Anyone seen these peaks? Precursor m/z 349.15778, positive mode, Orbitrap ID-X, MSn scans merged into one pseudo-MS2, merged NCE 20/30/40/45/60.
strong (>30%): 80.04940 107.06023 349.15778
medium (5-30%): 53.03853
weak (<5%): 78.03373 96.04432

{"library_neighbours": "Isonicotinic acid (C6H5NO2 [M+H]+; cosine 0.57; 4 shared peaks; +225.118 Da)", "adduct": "[M+H]+", "candidate_formulas": "C17H26ClFO4 (+0.4 ppm), C18H24N2O3S (-0.7 ppm), C11H27ClFN4O3P (+3.4 ppm), C20H25ClO3 (+3.7 ppm); 35 CHNOPSFCl formulas within 5 ppm", "formula": "C18H24N2O3S", "groups": "sulfonamide, benzene ring, pyridine", "smiles": "CCOc1cc(C)c(S(=O)(=O)NCc2ccncc2)cc1C(C)C"}
